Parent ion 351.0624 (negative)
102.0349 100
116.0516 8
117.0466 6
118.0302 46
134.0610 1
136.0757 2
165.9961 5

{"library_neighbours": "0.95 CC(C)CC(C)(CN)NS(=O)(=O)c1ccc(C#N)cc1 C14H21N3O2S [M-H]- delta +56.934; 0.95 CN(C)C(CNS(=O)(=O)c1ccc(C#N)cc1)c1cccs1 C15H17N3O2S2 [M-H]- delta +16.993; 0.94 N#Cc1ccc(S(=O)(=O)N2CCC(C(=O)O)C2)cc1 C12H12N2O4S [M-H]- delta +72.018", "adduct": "[M-H]-", "neutral_mass": "352.0693", "candidate_formulas": "C16H14F2N2O3S (+1.0 ppm), C11H22Cl2O8 (+1.4 ppm), C14H16F3O5P (+2.6 ppm), C14H18ClFO7 (-8.0 ppm); 136 CHNOPSFCl formulas within 10 ppm", "formula": "C16H14F2N2O3S", "fragments": "165.9961 C7H4NO2S-, 102.0349 C7H4N-", "groups": "nitrile, sulfonamide, benzene ring", "name": "4-cyano-N-{1-[3-(difluoromethoxy)phenyl]ethyl}benzene-1-sulfonamide", "smiles": "O(c1cccc(C(C)NS(=O)(=O)c2ccc(C#N)cc2)c1)C(F)F", "instrument": "Bruker timsTOF Pro 2", "collision_energy": "60 eV", "ccs": "174.3"}
